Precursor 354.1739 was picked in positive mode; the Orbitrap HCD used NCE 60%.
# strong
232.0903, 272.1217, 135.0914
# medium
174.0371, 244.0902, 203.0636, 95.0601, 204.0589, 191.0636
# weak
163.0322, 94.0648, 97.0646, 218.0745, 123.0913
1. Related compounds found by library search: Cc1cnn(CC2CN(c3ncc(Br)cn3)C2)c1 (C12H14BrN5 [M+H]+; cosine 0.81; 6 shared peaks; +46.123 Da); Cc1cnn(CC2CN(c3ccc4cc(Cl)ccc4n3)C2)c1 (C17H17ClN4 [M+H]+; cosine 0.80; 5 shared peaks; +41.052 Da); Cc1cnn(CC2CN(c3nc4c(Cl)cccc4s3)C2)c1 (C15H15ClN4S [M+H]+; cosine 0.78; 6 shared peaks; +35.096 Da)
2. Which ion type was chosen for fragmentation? [M+H]+
3. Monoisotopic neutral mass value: 353.1674
4. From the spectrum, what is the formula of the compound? C19H23N5S
5. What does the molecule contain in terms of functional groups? thiophene; pyrazole; pyrimidine
6. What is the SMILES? Cc1cnn(CC2CN(c3nc(C)nc4sc5c(c34)CCCC5)C2)c1
